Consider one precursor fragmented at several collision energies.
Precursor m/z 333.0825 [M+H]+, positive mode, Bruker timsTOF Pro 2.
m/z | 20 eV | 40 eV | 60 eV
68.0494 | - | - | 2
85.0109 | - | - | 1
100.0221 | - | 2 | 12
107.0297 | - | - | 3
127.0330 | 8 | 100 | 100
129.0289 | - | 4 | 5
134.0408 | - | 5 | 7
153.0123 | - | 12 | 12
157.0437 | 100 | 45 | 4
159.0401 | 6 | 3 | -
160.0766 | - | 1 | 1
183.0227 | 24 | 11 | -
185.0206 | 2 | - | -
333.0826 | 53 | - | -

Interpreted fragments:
127.0330 C5H7N2S+
Suggest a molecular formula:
C15H13FN4O2S
Any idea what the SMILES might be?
C(=O)(NCc1cc(C#N)ccc1F)Nc1nc2c(s1)COCC2
